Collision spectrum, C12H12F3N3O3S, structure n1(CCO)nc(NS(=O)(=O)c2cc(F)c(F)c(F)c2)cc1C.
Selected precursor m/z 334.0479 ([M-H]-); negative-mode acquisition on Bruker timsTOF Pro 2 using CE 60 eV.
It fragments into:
77.966; 5 NO2S-
79.981; 2 H2NO2S-
86.004; 5
90.999; 4 C6F-
95.049; 7
99.006; 2
106.010; 10
108.057; 6 C5H6N3-
111.005; 46 C6HF2-
127.000; 4
131.011; 100 C6H2F3-
146.023; 41
147.006; 15
194.973; 5 C6H2F3O2S-
209.985; 5 C6H3F3NO2S-
Collision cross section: 168.7
